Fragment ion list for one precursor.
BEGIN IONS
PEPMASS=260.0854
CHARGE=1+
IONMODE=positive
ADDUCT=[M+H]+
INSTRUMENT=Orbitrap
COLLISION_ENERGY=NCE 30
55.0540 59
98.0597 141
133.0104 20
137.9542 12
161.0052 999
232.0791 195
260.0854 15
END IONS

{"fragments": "98.0597 C5H8NO+; 55.0540 C4H7+", "formula": "C13H13N3OS", "rdbe": "9", "groups": "amide; benzene ring; pyrrolidine", "smiles": "O=C(c1ccc(-c2csnn2)cc1)N1CCCC1"}
